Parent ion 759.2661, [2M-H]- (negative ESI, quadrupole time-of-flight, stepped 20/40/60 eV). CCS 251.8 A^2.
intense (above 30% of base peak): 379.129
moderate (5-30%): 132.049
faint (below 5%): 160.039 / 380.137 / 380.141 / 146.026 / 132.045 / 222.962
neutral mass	380.1372
formula	C21H20N2O5
smiles	O=C(CN1C(=O)c2ccccc2C1=O)Nc1cccc(OCC2CCCO2)c1
